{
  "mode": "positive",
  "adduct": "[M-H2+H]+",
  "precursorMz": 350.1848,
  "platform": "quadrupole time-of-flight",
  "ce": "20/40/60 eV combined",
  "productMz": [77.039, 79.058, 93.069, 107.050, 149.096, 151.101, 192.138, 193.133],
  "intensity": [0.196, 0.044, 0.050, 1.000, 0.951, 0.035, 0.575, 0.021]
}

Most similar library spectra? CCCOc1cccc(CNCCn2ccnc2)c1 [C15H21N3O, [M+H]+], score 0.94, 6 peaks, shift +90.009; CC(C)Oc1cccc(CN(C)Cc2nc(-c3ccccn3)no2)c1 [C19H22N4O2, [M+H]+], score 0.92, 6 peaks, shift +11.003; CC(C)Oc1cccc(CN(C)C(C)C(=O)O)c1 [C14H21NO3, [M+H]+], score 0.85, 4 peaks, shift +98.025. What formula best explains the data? C21H25N3O2. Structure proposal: Cc1ccc(-c2noc(CN(C)Cc3cccc(OC(C)C)c3)n2)cc1.
